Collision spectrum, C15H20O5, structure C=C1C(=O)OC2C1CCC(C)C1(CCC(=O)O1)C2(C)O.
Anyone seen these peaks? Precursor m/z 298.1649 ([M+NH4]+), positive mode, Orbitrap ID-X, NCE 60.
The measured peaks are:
m/z | 70.0651 | 105.0699 | 157.1014 | 133.1014 | 142.0780 | 119.0857 | 91.0542 | 143.0858 | 131.0857 | 95.0855 | 129.0700 | 175.1123 | 43.0179 | 133.0650 | 93.0699 | 199.1123 | 147.0807 | 145.1015 | 117.0700 | 99.0441
rel_int | 100 | 79 | 58 | 52 | 50 | 47 | 43 | 40 | 40 | 36 | 36 | 32 | 26 | 25 | 24 | 22 | 21 | 20 | 19 | 19
ion | - | C8H9+ | C12H13+ | C10H13+ | C11H10+ | C9H11+ | C7H7+ | C11H11+ | C10H11+ | C7H11+ | C10H9+ | C12H15O+ | C2H3O+ | C9H9O+ | C7H9+ | C14H15O+ | C10H11O+ | C11H13+ | C9H9+ | C5H7O2+
